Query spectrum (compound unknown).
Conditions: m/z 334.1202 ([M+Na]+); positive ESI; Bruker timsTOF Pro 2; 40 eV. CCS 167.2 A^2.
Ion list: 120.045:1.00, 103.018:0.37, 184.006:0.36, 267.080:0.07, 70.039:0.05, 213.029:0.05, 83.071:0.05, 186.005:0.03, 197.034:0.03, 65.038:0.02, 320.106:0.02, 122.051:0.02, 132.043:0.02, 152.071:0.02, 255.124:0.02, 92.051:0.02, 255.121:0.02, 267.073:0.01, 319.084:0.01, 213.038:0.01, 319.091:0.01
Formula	C14H21N3O3S
Name	3-acetyl-N-[2-(3,5-dimethyl-1,2-oxazol-4-yl)propan-2-yl]-1,3-thiazolidine-4-carboxamide
Smiles	CC(=O)N1CSCC1C(=O)NC(C)(C)c1c(C)noc1C
